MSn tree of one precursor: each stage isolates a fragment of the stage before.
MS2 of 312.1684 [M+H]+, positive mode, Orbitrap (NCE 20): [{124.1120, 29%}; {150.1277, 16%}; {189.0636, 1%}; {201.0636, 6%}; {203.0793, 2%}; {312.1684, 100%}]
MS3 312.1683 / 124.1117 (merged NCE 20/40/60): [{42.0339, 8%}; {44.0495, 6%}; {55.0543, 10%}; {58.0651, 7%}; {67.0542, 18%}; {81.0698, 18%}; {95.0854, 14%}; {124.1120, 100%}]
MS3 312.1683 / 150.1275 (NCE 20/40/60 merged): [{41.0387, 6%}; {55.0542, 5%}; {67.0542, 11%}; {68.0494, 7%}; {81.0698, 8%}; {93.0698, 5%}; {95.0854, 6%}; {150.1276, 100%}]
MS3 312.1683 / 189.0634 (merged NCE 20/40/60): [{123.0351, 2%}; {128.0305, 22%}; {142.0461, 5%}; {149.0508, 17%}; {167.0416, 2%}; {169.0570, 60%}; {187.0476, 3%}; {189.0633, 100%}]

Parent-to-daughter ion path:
C16H21F3N3+, minus C8H7F3N2 gives C8H14N+
C16H21F3N3+, minus C6H5F3N2 gives C10H16N+
C16H21F3N3+, minus C8H13N gives C8H8F3N2+
Formula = C16H20F3N3
Smiles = FC(F)(F)c1cccnc1N1CC(N2CC3CCCC3C2)C1
